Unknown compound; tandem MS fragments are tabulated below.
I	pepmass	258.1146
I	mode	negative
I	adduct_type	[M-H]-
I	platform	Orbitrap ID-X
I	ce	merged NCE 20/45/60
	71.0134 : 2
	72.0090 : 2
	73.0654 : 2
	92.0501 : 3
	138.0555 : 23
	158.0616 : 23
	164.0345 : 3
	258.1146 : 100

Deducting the [M-H]- adduct from the precursor gives 258.1146 + 1.0073 = 259.1219 Da.
8 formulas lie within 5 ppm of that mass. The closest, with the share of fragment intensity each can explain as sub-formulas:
C12H18FNO4 -0.4 ppm, 95%
C8H17N7OS +1.3 ppm, 53%
C6H19FN5O3P +3.6 ppm, 94%
C15H17NO3 +4.0 ppm, 60%
Fragment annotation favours C12H18FNO4, with a -0.4 ppm error and RDBE of 4.
Sub-formulas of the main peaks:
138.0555 C7H8NO2-, loss of C5H9FO2
92.0501 C6H6N-, loss of C6H11FO4
Final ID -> CC(C)(C)OC(=O)N1C2CC(F)C(C2)C1C(=O)O | C12H18FNO4
